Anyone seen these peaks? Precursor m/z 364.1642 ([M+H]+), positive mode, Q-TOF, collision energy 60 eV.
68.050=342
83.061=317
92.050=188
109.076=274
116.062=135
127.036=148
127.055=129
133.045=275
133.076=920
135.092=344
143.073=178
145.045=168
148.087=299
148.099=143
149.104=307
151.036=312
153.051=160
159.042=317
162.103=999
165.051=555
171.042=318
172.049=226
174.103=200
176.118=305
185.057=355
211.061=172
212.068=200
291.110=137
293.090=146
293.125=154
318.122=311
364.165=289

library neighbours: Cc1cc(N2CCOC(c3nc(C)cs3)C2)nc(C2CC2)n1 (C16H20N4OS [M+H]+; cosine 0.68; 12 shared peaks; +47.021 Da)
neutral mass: 363.1558
formula: C19H20F3N3O
fragments: 165.051 C10H7F2+, 162.103 C9H12N3+, 133.076 C8H9N2+
groups: benzene ring, morpholine, pyrimidine, trifluoromethyl
smiles: C1C(c2ccc(C(F)(F)F)cc2)OCCN1c1cc(C)nc(C2CC2)n1
